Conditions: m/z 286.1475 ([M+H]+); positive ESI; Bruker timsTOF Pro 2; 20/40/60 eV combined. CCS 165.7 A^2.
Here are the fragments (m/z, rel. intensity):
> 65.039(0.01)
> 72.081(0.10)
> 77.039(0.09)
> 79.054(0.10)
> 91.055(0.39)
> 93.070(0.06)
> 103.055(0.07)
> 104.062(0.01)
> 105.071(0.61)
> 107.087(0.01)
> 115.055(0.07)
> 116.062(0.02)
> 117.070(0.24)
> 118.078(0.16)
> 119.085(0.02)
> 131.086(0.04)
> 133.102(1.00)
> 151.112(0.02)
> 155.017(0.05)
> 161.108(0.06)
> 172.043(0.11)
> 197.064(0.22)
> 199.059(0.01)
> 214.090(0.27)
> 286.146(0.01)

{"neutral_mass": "285.1399", "precursor_ion": "C14H24NO3S+", "fragments": "214.090 C10H16NO2S+, 133.102 C10H13+, 91.055 C7H7+", "diagnostic_ions": "91.055 = benzyl/tropylium; 77.039 = phenyl", "formula": "C14H23NO3S", "rdbe": "4", "groups": "alcohol, sulfonamide, benzene ring", "smiles": "CCC(CO)NS(=O)(=O)c1cc(C(C)C)ccc1C"}
